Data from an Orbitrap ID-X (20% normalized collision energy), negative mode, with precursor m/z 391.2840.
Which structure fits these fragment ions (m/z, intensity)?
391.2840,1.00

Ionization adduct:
[M-H]-
Formula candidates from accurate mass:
C25H41FS (-0.1 ppm), C17H37FN6O3 (+0.4 ppm), C24H40O4 (-3.5 ppm), C20H44N2OS2 (+4.5 ppm); 9 CHNOPSFCl formulas within 5 ppm
State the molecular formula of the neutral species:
C24H40O4
